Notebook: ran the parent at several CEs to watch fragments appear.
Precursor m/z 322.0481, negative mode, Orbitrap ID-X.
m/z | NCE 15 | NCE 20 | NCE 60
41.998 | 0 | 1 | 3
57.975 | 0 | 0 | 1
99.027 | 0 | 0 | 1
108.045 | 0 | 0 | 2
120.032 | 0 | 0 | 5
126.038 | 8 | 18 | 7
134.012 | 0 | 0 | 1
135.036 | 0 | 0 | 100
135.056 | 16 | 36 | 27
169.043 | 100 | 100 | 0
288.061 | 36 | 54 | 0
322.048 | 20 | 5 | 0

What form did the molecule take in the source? [M-H]-. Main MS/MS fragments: 169.043 C7H9N2OS-, 126.038 C6H8NS-. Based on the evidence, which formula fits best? C14H14FN3OS2. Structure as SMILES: Cc1sc(NC(=S)Nc2ccc(F)cc2)c(C(N)=O)c1C.
